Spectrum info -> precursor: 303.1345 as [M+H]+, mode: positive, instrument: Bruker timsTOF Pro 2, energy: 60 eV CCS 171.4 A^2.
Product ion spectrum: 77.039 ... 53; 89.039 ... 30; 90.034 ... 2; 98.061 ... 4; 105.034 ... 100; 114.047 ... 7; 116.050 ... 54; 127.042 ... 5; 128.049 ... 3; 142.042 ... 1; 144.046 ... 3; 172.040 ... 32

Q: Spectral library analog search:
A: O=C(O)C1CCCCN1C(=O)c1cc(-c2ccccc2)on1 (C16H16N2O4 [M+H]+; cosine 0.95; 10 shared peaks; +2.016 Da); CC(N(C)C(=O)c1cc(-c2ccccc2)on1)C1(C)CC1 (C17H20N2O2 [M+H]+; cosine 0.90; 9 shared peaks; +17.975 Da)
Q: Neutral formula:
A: C16H18N2O4
Q: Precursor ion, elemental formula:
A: C16H19N2O4+
Q: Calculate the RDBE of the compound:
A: 9
Q: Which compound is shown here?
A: methyl 2-methyl-2-[(5-phenyl-1,2-oxazol-3-yl)formamido]butanoate
Q: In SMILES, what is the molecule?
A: o1nc(C(=O)NC(C)(CC)C(=O)OC)cc1-c1ccccc1
